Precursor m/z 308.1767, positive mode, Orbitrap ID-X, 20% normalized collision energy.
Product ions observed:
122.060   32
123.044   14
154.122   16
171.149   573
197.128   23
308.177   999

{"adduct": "[M+H]+", "formula": "C16H22FN3O2", "smiles": "O=C(Nc1ccccc1F)NC1CCN(C2CCOCC2)C1"}
